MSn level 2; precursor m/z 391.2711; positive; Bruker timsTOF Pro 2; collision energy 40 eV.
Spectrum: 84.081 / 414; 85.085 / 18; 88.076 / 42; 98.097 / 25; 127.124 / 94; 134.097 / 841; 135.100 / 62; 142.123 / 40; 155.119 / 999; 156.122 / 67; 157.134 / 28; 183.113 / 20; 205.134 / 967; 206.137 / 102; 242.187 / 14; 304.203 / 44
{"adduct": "[M+H]+", "precursor_ion": "C21H35N4O3+", "formula": "C21H34N4O3", "rdbe": "7", "smiles": "Cc1cccc(NC(=O)CN(C)CC(=O)NCC(C)(C)N2CCOCC2)c1C"}
